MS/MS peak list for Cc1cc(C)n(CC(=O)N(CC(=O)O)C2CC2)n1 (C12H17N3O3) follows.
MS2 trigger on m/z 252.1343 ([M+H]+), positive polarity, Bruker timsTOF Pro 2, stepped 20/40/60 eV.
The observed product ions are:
68.0498:60[C4H6N+] 79.0545:56 80.0506:37[C5H6N+] 82.0654:47[C5H8N+] 109.0764:999[C6H9N2+] 128.0711:27[C6H10NO2+] 137.0712:26[C7H9N2O+] 137.1078:33 155.0819:155 206.1293:173[C11H16N3O+] 234.1232:20[C12H16N3O2+] 252.1349:296[C12H18N3O3+]
CCS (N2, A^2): 155.3
